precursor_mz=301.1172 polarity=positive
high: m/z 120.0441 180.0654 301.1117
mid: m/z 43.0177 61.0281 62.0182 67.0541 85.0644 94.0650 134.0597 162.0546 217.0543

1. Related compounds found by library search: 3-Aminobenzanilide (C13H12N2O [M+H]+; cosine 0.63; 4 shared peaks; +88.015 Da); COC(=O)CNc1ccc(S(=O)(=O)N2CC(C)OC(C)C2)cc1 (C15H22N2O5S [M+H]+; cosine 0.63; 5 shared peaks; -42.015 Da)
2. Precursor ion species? [M+H]+
3. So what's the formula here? C16H16N2O4
4. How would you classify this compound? Benzenoids > Benzene and substituted derivatives
5. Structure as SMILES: c1cccc(NC(=O)C(O)C(O)C(=O)Nc2ccccc2)c1
6. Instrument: Orbitrap ID-X
7. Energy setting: NCE 30%
